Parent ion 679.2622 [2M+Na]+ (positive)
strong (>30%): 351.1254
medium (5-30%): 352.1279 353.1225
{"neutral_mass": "328.1358", "formula": "C17H20N4OS", "fragments": "351.1254 C17H20N4NaOS+", "instrument": "Bruker timsTOF Pro 2", "collision_energy": "20 eV", "ccs": "242.2"}
